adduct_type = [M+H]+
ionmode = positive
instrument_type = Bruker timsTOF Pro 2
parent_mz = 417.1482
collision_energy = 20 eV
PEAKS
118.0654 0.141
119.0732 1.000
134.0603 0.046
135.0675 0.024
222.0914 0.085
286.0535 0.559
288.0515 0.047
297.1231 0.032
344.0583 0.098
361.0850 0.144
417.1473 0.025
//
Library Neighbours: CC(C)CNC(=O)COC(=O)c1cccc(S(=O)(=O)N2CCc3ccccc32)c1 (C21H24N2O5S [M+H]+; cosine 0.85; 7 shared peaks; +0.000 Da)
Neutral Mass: 416.1406
Formula: C21H24N2O5S
Smiles: CC(C)(C)NC(=O)COC(=O)c1cccc(S(=O)(=O)N2CCc3ccccc32)c1
Name: (tert-butylcarbamoyl)methyl 3-(2,3-dihydro-1H-indole-1-sulfonyl)benzoate
